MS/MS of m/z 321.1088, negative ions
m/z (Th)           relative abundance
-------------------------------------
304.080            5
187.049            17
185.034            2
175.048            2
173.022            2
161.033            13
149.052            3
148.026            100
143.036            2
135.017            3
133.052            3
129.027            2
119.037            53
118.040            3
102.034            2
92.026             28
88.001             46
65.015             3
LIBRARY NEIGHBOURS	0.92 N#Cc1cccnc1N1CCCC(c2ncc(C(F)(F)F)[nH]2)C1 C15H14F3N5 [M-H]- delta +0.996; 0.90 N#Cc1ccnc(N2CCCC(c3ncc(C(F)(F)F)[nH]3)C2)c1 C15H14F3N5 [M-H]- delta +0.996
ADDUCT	[M-H]-
CANDIDATE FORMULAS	C14H13F3N6 (+2.2 ppm), C14H24FO3PS (-2.2 ppm), C16H22N2OS2 (-4.0 ppm), C12H19FN2O7 (-4.8 ppm), C9H20F2N2O8 (-8.4 ppm); 62 CHNOPSFCl formulas within 10 ppm
FORMULA	C14H13F3N6
GROUPS	nitrile; piperidine; imidazole; trifluoromethyl
SMILES	N#Cc1nccnc1N1CCCC(c2ncc(C(F)(F)F)[nH]2)C1
INSTRUMENT	Bruker timsTOF Pro 2
COLLISION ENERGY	60 eV
CCS	166.8
